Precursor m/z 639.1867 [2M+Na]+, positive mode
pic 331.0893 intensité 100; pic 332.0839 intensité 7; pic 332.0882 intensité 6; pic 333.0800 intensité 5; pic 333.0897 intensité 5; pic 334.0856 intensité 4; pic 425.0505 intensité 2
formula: C15H17FN2O2S
instrument: Bruker timsTOF Pro 2
collision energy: 20/40/60 eV combined
ccs: 234.0
